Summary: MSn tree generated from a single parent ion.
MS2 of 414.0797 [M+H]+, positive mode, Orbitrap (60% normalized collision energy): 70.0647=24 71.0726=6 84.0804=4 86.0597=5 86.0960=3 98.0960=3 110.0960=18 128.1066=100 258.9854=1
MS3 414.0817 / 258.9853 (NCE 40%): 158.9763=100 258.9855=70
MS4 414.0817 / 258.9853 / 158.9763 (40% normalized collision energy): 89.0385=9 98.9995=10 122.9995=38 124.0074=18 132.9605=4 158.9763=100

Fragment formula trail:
C18H22Cl2N3O2S+, minus C8H13NO2 gives C10H9Cl2N2S+, minus C3H4N2S gives C7H5Cl2+
Q: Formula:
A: C18H21Cl2N3O2S
Q: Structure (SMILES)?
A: CC1CN(CC(=O)Nc2ncc(Cc3ccc(Cl)cc3Cl)s2)CC(C)O1
Q: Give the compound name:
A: N-[5-[(2,4-dichlorophenyl)methyl]-1,3-thiazol-2-yl]-2-(2,6-dimethylmorpholin-4-yl)acetamide
